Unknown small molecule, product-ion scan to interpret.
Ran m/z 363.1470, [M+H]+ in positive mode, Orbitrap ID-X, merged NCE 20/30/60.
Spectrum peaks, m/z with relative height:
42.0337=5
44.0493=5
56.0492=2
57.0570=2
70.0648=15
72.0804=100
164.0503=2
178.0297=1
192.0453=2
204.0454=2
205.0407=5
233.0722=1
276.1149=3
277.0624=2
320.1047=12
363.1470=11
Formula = C17H19FN4O4
Smiles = CN1CCN(c2c(F)cc3c(=O)c(C(=O)O)cn4c3c2OCN4C)CC1
Name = Marbofloxacin
